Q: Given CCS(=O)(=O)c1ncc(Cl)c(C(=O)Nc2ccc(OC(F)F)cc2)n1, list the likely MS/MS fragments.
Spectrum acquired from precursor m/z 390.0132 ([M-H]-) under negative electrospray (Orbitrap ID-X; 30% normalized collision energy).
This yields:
+++, above 30% of base peak: 93.0009; 204.9836 | ++, 5-30%: 63.9618 | +, below 5%: 248.9728
